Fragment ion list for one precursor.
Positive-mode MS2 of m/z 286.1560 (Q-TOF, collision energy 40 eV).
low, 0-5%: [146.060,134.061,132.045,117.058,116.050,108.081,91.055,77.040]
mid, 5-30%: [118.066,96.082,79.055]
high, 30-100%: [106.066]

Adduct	[M+H]+
Formula	C16H19N3O2
Smiles	C(C)C(C#N)(CC)C(=O)N1CC(=O)Nc2ccccc2C1
